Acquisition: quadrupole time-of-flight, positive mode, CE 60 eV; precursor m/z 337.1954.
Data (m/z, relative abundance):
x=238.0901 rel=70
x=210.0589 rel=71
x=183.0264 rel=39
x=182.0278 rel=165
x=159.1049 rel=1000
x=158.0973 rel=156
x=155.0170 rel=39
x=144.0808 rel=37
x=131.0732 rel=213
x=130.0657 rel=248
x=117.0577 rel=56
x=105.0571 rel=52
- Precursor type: [M+H]+
- Chemical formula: C18H28N2O2S
- 2D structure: CS(=O)(=O)c1ccc(N2CCCC(N3CCCCCC3)C2)cc1
